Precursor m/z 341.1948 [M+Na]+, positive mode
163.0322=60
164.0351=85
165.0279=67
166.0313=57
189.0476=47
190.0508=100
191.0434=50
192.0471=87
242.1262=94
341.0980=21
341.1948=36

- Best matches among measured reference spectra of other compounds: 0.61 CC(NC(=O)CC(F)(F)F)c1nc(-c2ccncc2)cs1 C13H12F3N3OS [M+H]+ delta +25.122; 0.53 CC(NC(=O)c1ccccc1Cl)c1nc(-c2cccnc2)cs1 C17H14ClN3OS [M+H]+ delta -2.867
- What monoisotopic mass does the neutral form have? 318.2056
- What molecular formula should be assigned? C17H26N4O2
- Instrument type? Orbitrap ID-X
- Energy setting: NCE 45%
